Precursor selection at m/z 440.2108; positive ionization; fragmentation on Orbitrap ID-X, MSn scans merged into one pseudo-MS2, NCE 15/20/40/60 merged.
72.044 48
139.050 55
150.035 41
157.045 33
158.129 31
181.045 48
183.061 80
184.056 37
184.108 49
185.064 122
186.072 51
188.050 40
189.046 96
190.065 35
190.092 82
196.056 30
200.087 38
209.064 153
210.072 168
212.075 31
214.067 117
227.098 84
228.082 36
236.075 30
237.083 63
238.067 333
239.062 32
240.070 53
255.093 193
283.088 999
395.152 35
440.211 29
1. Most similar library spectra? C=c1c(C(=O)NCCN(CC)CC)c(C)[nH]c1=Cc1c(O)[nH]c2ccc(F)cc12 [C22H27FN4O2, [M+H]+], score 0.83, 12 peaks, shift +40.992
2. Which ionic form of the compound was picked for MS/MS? [M+H]+
3. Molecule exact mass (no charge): 439.2020
4. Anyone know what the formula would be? C23H26FN5O3
5. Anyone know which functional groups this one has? amide, lactam, urea, benzene ring, pyrrolidine, aryl fluoride
6. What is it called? Vorolanib
7. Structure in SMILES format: Cc1[nH]c(C=C2C(=O)Nc3ccc(F)cc32)c(C)c1C(=O)NC1CCN(C(=O)N(C)C)C1
